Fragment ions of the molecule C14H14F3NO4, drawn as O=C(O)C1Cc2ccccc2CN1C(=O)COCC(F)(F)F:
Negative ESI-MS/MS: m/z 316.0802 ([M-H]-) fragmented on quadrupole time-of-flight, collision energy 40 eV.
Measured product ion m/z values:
**major (> 30 %)** 78.999 130.066 [C9H8N-] 170.061 [C11H8NO-] 176.072 [C10H10NO2-]
**moderate (5–30 %)** 90.999 99.005 132.082 [C9H10N-] 142.065 [C10H8N-] 143.050 [C10H7O-] 154.066 [C11H8N-] 160.076 [C10H10NO-] 194.062
Collision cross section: 179.5
